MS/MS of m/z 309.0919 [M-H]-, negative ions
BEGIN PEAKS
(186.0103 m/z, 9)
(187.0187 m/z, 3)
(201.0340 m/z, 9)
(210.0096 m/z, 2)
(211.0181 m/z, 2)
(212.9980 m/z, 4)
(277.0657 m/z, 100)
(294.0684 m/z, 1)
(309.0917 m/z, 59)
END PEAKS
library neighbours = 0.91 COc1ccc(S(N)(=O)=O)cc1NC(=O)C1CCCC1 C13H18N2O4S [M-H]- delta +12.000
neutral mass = 310.0987
formula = C14H18N2O4S
precursor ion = C14H17N2O4S-
fragments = 277.0657 C13H13N2O3S-; 201.0340 C7H9N2O3S-; 186.0103 C6H6N2O3S-
groups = amide, methoxy, sulfonamide, benzene ring
smiles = COc1ccc(S(N)(=O)=O)cc1NC(=O)CC1C=CCC1
instrument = Bruker timsTOF Pro 2
collision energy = 20 eV
ccs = 174.8
